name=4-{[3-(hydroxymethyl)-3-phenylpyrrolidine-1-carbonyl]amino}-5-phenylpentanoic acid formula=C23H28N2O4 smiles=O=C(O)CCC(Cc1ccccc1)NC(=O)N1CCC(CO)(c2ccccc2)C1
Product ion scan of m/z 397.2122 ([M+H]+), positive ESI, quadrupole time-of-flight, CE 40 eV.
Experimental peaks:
91.0548 / 100.0 C7H7+
143.0863 / 95.5 C11H11+
160.1127 / 32.8 C11H14N+
158.0971 / 31.6 C11H12N+
178.1231 / 27.0 C11H16NO+
117.0706 / 24.0 C9H9+
128.0627 / 20.2 C10H8+
176.1074 / 19.5 C11H14NO+
CCS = 195.8
